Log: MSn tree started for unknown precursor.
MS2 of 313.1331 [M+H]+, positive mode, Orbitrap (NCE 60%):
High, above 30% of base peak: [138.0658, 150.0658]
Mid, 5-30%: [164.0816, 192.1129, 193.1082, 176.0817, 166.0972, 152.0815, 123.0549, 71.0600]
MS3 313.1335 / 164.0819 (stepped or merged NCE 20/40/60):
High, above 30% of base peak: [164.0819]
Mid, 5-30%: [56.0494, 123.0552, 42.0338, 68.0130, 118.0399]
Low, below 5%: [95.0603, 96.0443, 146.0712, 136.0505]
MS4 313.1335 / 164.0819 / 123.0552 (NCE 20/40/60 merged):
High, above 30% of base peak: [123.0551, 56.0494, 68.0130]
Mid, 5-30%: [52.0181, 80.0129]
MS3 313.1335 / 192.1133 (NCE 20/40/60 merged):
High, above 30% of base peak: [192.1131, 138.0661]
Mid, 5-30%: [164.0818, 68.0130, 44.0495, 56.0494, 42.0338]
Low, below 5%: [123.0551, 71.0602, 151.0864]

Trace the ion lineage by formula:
C13H21N4O3S+, minus C5H11NO2S gives C8H10N3O+, minus C2H3N gives C6H7N2O+
C13H21N4O3S+, minus C3H7NO2S gives C10H14N3O+
Formula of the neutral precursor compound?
C13H20N4O3S
Identify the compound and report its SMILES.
COc1cc(N2CCC(NS(=O)(=O)C3CC3)CC2)ncn1
